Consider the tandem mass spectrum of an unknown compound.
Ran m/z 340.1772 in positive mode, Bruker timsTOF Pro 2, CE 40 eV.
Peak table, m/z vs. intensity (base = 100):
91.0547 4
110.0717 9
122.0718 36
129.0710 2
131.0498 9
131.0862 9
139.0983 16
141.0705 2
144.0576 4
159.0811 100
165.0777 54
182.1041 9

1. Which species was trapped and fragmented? [M+H]+
2. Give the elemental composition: C18H21N5O2
3. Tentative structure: Cc1c(C(C)NC(=O)NCc2nnc3n2CCC3)oc2ccccc12
4. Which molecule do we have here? 1-[1-(3-methyl-1-benzofuran-2-yl)ethyl]-3-({5H,6H,7H-pyrrolo[2,1-c][1,2,4]triazol-3-yl}methyl)urea
